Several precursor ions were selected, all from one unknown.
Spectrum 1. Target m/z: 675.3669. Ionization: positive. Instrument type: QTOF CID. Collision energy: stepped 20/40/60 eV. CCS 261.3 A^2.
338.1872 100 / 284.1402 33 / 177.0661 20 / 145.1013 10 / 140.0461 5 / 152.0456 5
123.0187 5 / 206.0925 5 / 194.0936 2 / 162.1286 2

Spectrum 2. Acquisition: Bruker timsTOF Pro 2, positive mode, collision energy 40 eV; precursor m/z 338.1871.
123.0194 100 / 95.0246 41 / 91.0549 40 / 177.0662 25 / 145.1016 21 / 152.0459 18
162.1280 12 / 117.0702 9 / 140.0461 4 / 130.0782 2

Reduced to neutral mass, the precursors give 337.1798 from 675.3669 as [2M+H]+; 337.1798 from 338.1871 as [M+H]+.
1. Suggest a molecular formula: C20H23N3O2
2. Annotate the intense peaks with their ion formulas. from the [2M+H]+ precursor, 338.1872 C20H24N3O2+; 284.1402 C16H18N3O2+; 177.0661 C9H9N2O2+; 152.0456 C6H6N3O2+; 145.1013 C11H13+
3. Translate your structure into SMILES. c1ccccc1CC1CCCN1C(=O)c1cnc(OCC2CC2)cn1
